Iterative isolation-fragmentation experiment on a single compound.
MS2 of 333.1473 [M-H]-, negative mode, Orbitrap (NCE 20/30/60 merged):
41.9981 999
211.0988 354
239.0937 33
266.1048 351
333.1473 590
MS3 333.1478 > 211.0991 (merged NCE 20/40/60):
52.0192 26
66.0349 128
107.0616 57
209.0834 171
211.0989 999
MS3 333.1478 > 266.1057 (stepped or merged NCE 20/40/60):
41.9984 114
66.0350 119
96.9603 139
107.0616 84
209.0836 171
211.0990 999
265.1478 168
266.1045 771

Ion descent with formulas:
C18H17N6O- -(C6H6N2O)-> C12H11N4-
{"formula": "C18H18N6O", "smiles": "c1cncc(-c2nc3c(c(NCc4nc(C5CC5)no4)n2)CCC3)c1"}
